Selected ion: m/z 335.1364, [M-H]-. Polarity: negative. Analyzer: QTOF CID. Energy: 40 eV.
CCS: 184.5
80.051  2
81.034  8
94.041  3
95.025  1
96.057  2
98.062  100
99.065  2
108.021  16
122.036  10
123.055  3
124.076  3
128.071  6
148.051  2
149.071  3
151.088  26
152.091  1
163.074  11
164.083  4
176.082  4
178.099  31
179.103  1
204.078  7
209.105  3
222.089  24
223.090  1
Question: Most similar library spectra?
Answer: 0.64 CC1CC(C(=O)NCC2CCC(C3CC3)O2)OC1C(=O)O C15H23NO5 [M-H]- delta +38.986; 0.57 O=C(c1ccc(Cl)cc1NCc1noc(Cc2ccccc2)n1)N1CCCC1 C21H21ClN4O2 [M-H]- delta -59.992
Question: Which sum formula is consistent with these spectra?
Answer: C15H20N4O5
Question: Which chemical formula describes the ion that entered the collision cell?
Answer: C15H19N4O5-
Question: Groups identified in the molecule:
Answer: carboxylic acid, amide, morpholine, pyrazole
Question: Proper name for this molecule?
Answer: 1-({1-[2-(morpholin-4-yl)-2-oxoethyl]-1H-pyrazol-4-yl}carbamoyl)cyclobutane-1-carboxylic acid
Question: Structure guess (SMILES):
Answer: O=C(Cn1cc(NC(=O)C2(C(=O)O)CCC2)cn1)N1CCOCC1
